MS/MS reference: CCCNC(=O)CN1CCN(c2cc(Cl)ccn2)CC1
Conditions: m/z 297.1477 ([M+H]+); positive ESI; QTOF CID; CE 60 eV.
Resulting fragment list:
76.0192/11
92.0501/4
111.9954/100
114.0110/4
119.0611/6
128.0268/11
129.0222/11
138.0115/4
139.0063/4
141.0215/4
153.0221/16
155.0377/56
165.0221/10
166.0298/11
179.0376/3
181.0534/33
